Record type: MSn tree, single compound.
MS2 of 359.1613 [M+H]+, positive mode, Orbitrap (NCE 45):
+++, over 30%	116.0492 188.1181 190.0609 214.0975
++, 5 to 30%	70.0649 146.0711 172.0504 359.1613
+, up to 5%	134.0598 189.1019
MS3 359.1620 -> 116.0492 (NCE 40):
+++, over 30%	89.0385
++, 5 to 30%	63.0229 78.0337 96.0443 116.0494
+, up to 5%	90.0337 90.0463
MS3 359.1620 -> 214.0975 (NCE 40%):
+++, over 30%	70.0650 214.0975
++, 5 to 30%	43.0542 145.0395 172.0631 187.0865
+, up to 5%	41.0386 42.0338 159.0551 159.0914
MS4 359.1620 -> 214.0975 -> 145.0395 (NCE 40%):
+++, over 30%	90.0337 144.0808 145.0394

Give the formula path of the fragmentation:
C20H19N6O+ -(C8H7N3)-> C12H12N3O+
MolecularFormula:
C20H18N6O
Deduced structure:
Cc1ncn(-c2ccc(NC(=O)c3cc(-c4ccccn4)n[nH]3)cc2)c1C
